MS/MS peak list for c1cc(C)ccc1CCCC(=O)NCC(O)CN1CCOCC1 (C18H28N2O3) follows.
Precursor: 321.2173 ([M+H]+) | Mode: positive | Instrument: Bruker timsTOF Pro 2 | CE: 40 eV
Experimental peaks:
Product m/z | 98.0968 | 100.0761 | 105.0703 | 114.0918 | 119.0857 | 126.0918 | 128.0623 | 133.1015 | 143.0860 | 144.1025 | 161.0965 | 234.1490
INTENSITY | 82 | 278 | 501 | 66 | 74 | 690 | 65 | 60 | 267 | 314 | 1000 | 336
